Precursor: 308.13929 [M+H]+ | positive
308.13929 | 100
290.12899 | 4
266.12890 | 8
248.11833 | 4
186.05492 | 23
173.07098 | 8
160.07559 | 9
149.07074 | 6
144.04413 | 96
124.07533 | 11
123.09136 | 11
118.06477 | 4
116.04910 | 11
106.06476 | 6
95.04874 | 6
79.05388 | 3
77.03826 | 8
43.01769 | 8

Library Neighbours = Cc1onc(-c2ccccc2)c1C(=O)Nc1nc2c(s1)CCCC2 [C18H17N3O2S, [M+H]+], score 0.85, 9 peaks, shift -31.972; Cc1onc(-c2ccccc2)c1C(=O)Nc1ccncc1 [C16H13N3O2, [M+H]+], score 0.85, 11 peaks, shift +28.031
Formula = C18H17N3O2
Diagnostic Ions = 77.03826 = phenyl
Rdbe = 12
Groups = amide; benzene ring; pyridine
Smiles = c1(-c2noc(C)c2C(=O)Nc2cc(C)cc(C)n2)ccccc1
Instrument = Orbitrap ID-X
Collision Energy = NCE 20/30/60 merged
